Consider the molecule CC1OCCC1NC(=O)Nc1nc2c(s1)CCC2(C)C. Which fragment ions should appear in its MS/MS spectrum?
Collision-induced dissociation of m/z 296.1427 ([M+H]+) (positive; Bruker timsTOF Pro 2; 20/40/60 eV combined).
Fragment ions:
|mass|rel_int|
|-----|-----|
|86.007|2|
|94.066|2|
|102.092|2|
|113.017|11|
|121.077|2|
|139.033|3|
|153.049|7|
|154.056|16|
|169.080|100|
|195.059|19|
|296.144|37|
CCS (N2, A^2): 169.9
